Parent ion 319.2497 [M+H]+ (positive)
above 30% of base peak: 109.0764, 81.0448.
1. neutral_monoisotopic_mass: 318.2420
2. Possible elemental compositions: C18H30N4O (+1.5 ppm), C16H35N2O2P (-3.7 ppm), C17H35ClN2O (-4.3 ppm), C11H27FN10 (+6.3 ppm), C15H34N4OS (-9.1 ppm); 9 CHNOPSFCl formulas within 10 ppm
3. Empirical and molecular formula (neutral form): C18H30N4O
4. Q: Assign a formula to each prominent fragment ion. 109.0764 C6H9N2+, 81.0448 C4H5N2+
5. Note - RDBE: 6
6. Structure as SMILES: CCn1cc(CN2CCCC(C(=O)NC3CCCCC3)C2)cn1
7. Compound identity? N-cyclohexyl-1-[(1-ethyl-1H-pyrazol-4-yl)methyl]piperidine-3-carboxamide
8. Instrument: Bruker timsTOF Pro 2
9. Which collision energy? 40 eV
10. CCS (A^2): 185.8
